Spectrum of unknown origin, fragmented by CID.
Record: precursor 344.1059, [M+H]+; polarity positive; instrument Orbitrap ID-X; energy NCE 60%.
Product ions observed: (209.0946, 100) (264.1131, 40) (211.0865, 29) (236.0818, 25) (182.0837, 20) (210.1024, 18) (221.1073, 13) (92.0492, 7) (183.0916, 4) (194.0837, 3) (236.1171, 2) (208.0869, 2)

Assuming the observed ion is [M+H]+, M is 344.1059 - 1.0073 = 343.0986 Da.
Candidates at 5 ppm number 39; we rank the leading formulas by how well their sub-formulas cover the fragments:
C17H17N3O3S -1.3 ppm, 100%
C11H18N7O2PS +1.7 ppm, 100%
C9H21N5O5S2 +0.6 ppm, 97%
C9H18F5N3O3S -0.8 ppm, 86%
Fragment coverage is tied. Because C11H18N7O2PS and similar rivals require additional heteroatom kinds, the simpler C17H17N3O3S is chosen (-1.3 ppm; RDBE 11).
Formulas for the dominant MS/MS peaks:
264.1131 C16H14N3O+, loss of CH4O2S
236.0818 C14H10N3O+, loss of C3H8O2S
210.1024 C13H12N3+, loss of C4H6O3S
92.0492 C6H6N+, loss of C11H12N2O3S
Fragment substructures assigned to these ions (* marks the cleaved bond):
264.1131 *CCC(=O)Nc1ccc(-n2cnc3ccccc32)cc1
236.0818 *C(=O)Nc1ccc(-n2cnc3ccccc32)cc1
210.1024 *Nc1ccc(-n2cnc3ccccc32)cc1
92.0492 *Nc1ccc(*)cc1
We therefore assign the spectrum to CS(=O)(=O)CCC(=O)Nc1ccc(-n2cnc3ccccc32)cc1, a compound of formula C17H17N3O3S.
